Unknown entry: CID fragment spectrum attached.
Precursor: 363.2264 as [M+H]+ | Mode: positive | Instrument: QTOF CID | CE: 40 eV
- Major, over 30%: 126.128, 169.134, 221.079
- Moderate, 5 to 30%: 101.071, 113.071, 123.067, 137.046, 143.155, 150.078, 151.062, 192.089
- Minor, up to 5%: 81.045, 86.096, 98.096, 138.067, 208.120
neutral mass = 362.2179
formula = C16H26N8O2
groups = tertiary amine; urea; piperidine
smiles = c1(Cn2nnc(NC(=O)NC(C)CN3CCCCC3)c2C)noc(C)n1
